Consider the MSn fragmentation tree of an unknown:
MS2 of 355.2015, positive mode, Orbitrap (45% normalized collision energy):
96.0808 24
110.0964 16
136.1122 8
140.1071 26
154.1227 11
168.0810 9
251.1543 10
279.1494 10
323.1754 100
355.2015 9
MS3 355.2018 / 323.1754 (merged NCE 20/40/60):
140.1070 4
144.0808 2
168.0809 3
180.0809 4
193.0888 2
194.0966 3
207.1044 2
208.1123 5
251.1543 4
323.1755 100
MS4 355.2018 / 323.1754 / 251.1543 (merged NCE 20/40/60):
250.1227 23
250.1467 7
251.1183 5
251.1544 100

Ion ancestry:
C21H27N2O3+, minus CH4O gives C20H23N2O2+, minus C3H4O2 gives C17H19N2+
Adduct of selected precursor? [M+H]+
Molecular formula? C21H26N2O3
Likely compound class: Aspidospermatan-type alkaloids
How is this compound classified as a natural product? Alkaloids; Tryptophan alkaloids
Common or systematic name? Minovincinine
Suggested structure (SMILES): COC(=O)C1=C2Nc3ccccc3C23CCN2CCCC(C(C)O)(C1)C23
In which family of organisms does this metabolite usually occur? Apocynaceae
